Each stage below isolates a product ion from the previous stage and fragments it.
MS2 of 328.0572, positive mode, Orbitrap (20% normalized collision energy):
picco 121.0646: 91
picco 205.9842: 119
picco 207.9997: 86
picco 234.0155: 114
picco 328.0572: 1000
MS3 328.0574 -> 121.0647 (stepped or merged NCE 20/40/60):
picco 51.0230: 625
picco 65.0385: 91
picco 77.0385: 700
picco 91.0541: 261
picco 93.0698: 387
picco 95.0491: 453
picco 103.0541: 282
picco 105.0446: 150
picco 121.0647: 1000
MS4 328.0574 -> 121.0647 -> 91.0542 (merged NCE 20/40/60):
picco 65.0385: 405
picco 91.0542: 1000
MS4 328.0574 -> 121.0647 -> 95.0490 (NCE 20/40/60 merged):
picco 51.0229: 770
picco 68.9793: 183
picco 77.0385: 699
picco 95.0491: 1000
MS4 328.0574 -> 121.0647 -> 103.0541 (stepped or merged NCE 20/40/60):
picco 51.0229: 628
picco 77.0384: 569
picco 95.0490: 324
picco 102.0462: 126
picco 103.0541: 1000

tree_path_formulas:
C16H14N3OS2+ -(C8H5N3S2)-> C8H9O+ -(CH2O)-> C7H7+
C16H14N3OS2+ -(C8H5N3S2)-> C8H9O+ -(C2H2)-> C6H7O+
C16H14N3OS2+ -(C8H5N3S2)-> C8H9O+ -(H2O)-> C8H7+
- Which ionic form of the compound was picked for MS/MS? [M+H]+
- What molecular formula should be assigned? C16H13N3OS2
- Top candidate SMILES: c12nnc(SCCOc3ccccc3)n1c1ccccc1s2
